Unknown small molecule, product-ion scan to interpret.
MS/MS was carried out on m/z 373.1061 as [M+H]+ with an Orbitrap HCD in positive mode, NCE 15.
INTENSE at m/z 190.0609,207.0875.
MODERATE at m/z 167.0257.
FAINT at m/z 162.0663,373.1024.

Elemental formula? C18H17ClN4O3
Sum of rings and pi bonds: 12
Canonical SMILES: Cc1nc2cc[nH]n2c(=O)c1CC(=O)NC1CCOc2c(Cl)cccc21
